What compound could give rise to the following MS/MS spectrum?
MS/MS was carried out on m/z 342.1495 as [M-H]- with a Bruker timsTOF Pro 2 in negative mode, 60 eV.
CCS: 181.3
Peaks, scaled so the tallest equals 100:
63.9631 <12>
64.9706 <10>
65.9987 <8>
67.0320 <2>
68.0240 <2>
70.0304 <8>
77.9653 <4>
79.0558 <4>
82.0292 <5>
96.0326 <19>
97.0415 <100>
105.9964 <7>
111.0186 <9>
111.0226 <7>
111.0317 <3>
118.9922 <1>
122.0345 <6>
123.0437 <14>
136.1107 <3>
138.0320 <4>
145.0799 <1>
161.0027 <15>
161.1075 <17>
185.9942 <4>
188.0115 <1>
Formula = C15H25N3O4S
Smiles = CCOC1CC(NS(=O)(=O)c2c(N)noc2C)C12CCCCC2
